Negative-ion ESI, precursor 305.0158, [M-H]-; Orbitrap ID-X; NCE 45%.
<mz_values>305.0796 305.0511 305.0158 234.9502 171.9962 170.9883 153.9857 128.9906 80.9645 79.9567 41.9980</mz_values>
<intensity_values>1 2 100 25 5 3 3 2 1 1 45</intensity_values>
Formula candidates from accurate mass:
C6H13Cl2FN6OS (-0.6 ppm), C10H14Cl2F2O4 (-2.1 ppm), C11H12ClFN2O3S (-3.4 ppm), C11H9ClF2N2O4 (+3.9 ppm); 40 CHNOPSFCl formulas within 5 ppm
Give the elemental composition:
C11H12ClFN2O3S
Are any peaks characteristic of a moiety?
41.9980 = cyanate
Structure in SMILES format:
O=C(NS(=O)(=O)N1CCCC1)c1ccc(F)c(Cl)c1
